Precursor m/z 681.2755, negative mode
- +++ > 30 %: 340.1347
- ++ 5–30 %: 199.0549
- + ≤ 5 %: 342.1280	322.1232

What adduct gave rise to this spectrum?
[2M-H]-
What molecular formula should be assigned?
C15H23N3O4S
Number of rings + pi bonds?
6
Proposed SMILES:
Cc1cc(S(N)(=O)=O)cc(NC(=O)CN2CCC(O)CC2)c1C
Which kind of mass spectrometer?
Bruker timsTOF Pro 2
Which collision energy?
20/40/60 eV combined
Collision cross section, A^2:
245.9
